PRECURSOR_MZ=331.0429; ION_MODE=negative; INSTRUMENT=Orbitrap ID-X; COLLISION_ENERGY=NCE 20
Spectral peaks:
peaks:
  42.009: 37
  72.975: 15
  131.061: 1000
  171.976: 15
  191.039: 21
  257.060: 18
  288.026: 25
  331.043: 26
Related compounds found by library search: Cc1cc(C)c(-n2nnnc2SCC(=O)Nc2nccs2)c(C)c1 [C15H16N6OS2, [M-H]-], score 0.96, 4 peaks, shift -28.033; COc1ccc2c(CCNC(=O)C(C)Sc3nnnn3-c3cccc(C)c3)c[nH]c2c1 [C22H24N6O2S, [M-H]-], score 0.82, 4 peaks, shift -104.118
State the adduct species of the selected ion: [M-H]-
Candidate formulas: C11H16Cl2F2N2O3 (-1.3 ppm), C11H14FN4O3PS (-2.0 ppm), C13H12N6OS2 (-3.7 ppm); 48 CHNOPSFCl formulas within 5 ppm
Give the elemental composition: C13H12N6OS2
Structure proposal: Cc1ccc(-n2nnnc2SCC(=O)Nc2nccs2)cc1
